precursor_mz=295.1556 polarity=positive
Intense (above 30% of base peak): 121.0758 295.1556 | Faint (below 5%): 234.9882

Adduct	[M+H]+
Neutral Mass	294.1481
Candidate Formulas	C9H20ClFN8 (-0.1 ppm), C17H18N4O (+0.9 ppm), C17H26S2 (+2.5 ppm), C15H23N2O2P (-4.7 ppm); 9 CHNOPSFCl formulas within 5 ppm
Formula	C17H18N4O
Fragments	121.0758 C7H9N2+
Smiles	O=C(Cn1ccc2ccccc21)NC1CCn2ccnc2C1
Instrument	Orbitrap ID-X
Collision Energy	20% (normalized)
